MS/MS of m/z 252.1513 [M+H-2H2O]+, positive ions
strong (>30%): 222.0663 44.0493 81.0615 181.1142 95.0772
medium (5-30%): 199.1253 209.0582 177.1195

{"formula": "C11H22BN3O5", "fragments": "199.1253 C8H16BN2O3+, 181.1142 C8H14BN2O2+, 177.1195 C9H14BN2O+, 44.0493 C2H6N+", "smiles": "OC(=O)C1(N)CN(C(=O)C(C)N)CC1CCCB(O)O", "name": "Numidargistat", "instrument": "Orbitrap ID-X", "collision_energy": "NCE 60%"}
